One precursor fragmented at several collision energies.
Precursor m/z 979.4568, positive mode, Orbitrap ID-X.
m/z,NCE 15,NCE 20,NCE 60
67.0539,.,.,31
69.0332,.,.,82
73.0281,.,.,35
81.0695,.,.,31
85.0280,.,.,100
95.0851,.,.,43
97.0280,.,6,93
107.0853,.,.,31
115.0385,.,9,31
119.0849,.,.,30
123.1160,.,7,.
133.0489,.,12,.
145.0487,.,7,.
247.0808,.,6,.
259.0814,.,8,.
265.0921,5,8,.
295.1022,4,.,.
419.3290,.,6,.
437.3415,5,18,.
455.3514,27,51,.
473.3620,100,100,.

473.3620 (C30H49O4+) rules the low-energy spectrum, and 85.0280 (C4H5O2+) rules the high-energy one.
Precursor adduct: [M+H]+
Assigned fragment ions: 473.3620 C30H49O4+, 455.3514 C30H47O3+, 437.3415 C30H45O2+, 133.0489 C5H9O4+, 115.0385 C5H7O3+, 107.0853 C8H11+, 97.0280 C5H5O2+, 95.0851 C7H11+
Anyone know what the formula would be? C46H74O20S
What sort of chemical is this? Lipids and lipid-like molecules > Prenol lipids
Which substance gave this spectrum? Bacopaside I
Can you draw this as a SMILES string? CC(C)=CC1COC23CC4(CO2)C(CCC2C5(C)CCC(OC6OCC(O)C(OC7OC(COS(=O)(=O)O)C(O)C(O)C7O)C6OC6OC(CO)C(O)C6O)C(C)(C)C5CCC24C)C3C1(C)O
Best-known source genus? Bacopa
